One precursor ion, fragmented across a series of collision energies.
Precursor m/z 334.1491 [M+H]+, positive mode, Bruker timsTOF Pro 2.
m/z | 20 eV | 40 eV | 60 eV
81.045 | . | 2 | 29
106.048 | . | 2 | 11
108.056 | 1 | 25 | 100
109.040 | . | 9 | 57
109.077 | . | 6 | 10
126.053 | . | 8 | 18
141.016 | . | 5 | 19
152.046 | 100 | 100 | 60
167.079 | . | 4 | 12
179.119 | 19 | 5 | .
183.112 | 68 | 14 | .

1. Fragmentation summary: 183.112 C7H14F3N2+; 167.079 C6H10F3N2+; 152.046 C6H6N3O2+; 126.053 C4H7F3N+; 106.048 C4H6F2N+; 81.045 C4H5N2+
2. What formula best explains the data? C13H18F3N5O2
3. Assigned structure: COc1nccc(NC(=O)N2CCN(CC(F)(F)F)C(C)C2)n1
